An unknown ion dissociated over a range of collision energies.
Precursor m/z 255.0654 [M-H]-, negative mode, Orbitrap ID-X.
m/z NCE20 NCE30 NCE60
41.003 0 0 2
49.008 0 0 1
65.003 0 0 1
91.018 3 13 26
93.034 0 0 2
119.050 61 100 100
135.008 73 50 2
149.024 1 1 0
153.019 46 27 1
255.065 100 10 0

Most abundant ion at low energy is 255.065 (C15H11O4-); at high energy it is 119.050 (C8H7O-).
Fragments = 135.008 C7H3O3-; 119.050 C8H7O-; 91.018 C6H3O-
Formula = C15H12O4
Np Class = Shikimates and Phenylpropanoids > Flavonoids
Smiles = O=C(C=Cc1ccc(O)cc1)c1ccc(O)cc1O
Name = isoliquiritigenin
Reported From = Glycyrrhiza uralensis, Glycyrrhiza glabra, Glycyrrhiza inflata, Glycyrrhiza pallidiflora and others
